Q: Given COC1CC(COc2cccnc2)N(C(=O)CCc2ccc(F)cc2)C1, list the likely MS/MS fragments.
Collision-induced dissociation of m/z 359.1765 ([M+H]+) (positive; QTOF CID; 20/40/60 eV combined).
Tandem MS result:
high [30-100%]	264.141
mid [5-30%]	82.066; 109.045; 114.092
low [0-5%]	123.061
